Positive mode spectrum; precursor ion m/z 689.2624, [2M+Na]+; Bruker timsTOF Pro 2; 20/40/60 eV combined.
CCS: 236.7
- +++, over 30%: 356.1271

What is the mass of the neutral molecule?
333.1376
What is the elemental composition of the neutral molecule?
C18H20FNO4
Which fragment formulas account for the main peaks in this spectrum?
356.1271 C18H20FNNaO4+
